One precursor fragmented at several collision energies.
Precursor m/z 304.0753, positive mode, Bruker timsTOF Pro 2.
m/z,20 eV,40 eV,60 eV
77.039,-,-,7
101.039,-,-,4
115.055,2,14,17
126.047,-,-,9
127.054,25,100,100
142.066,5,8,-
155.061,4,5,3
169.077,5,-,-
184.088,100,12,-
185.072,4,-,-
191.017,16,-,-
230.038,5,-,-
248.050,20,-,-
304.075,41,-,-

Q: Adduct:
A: [M+H]+
Q: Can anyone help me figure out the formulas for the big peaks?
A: 248.050 C11H10N3O2S+, 191.017 C10H7O2S+, 127.054 C10H7+
Q: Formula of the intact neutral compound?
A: C14H13N3O3S
Q: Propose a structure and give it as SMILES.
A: CCc1nc(NS(=O)(=O)c2ccc3ccccc3c2)no1
